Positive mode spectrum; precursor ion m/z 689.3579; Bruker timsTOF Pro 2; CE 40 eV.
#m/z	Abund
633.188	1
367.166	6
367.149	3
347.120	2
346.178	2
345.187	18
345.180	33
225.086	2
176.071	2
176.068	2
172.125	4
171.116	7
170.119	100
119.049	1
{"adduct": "[2M+H]+", "formula": "C19H24N2O4", "groups": "carboxylic acid; amide; benzene ring; pyrrolidine", "smiles": "Cc1ccccc1C(=O)NCC(=O)N1C(C(=O)O)CC2CCCCC21"}
